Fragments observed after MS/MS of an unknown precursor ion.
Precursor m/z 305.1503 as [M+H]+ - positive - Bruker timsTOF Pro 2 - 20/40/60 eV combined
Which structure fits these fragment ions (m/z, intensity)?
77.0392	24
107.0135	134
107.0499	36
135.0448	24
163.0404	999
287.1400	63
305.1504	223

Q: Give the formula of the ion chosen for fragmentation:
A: C16H21N2O4+
Q: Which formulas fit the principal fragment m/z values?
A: 287.1400 C16H19N2O3+; 163.0404 C9H7O3+; 107.0135 C6H3O2+
Q: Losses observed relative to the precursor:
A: H2O (water) to 287.1400
Q: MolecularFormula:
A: C16H20N2O4
Q: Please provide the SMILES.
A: CN1CCC(CNC(=O)c2cccc3c2OCCO3)CC1=O
